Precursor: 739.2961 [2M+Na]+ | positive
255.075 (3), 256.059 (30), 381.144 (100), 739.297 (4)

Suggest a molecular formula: C19H22N2O5. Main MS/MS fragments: 256.059 C12H11NNaO4+; 255.075 C12H12N2NaO3+. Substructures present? carboxylic acid; amide; imide; benzene ring. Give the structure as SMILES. Cc1ccc2c(c1)C(=O)N(CCC(=O)NC1(C(=O)O)CCCCC1)C2=O. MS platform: Bruker timsTOF Pro 2. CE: 20/40/60 eV combined. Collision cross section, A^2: 263.2.
